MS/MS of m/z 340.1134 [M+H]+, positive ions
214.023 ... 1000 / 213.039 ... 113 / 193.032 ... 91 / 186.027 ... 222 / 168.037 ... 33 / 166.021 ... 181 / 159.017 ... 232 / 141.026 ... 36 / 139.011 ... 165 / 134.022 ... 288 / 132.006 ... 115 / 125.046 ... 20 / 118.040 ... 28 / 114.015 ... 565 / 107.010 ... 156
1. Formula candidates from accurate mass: C13H12F3N7O (+1.7 ppm), C14H23ClFNO3S (-2.9 ppm), C10H18F5N3O2S (+6.3 ppm), C12H19F6NOS (-8.9 ppm); 74 CHNOPSFCl formulas within 10 ppm
2. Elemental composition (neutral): C13H12F3N7O
3. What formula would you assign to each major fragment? 214.023 C8H3F3N3O+, 213.039 C8H4F3N4+, 193.032 C8H3F2N4+, 186.027 C7H3F3N3+, 166.021 C7H2F2N3+
4. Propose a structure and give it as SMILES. CCn1nncc1CNC(=O)c1cc2nccc(C(F)(F)F)n2n1
5. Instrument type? Bruker timsTOF Pro 2
6. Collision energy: 60 eV
7. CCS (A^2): 178.1
